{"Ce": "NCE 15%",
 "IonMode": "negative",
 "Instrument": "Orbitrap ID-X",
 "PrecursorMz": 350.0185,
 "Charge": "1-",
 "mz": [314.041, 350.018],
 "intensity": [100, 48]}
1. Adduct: [M+Cl]-
2. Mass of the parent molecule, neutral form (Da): 315.0500
3. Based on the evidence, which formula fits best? C15H13N3OS2
4. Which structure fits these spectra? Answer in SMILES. c12ccc(CSCC(=O)Nc3ccccc3)cc1nsn2
